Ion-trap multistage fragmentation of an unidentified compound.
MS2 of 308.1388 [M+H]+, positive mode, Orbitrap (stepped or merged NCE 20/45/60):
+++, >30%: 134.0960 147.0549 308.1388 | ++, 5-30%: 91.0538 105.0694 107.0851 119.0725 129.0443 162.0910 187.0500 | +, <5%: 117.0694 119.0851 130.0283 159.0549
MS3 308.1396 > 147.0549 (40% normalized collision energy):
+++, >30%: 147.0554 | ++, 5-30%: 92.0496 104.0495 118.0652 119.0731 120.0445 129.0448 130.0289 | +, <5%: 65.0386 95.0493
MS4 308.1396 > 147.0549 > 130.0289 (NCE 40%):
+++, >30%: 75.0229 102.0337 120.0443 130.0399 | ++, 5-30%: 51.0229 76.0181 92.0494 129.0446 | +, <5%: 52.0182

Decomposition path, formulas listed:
C18H18N3O2+ -(C10H11NO)-> C8H7N2O+ -(H3N)-> C8H4NO+
Which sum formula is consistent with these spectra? C18H17N3O2. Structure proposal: Cc1ccc(C)c(NC(=O)Cn2cnc3ccccc3c2=O)c1.
